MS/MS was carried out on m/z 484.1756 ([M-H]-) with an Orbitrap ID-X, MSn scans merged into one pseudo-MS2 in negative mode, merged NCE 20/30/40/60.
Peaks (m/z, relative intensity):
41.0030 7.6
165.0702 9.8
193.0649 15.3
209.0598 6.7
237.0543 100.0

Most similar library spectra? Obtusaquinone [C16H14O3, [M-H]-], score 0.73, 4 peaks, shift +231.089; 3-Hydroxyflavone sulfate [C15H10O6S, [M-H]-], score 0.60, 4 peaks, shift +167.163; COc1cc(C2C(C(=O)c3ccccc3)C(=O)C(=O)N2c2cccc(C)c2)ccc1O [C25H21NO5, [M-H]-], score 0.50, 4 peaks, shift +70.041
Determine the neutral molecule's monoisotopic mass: 485.1838
Possible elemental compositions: C29H27NO6 (-2.0 ppm), C22H32NO9P (+2.9 ppm), C20H29F2N7OS2 (-2.9 ppm), C17H30F2N5O7P (-4.6 ppm), C13H26F6N9O2P (-4.6 ppm); 131 CHNOPSFCl formulas within 5 ppm
Which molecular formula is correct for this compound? C29H27NO6
What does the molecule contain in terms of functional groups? ester, amide, benzene ring
What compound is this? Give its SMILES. CC(C)OC(=O)C(Cc1ccccc1)NC(=O)COc1ccc2c(-c3ccccc3)cc(=O)oc2c1
Q: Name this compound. EiM07-30168
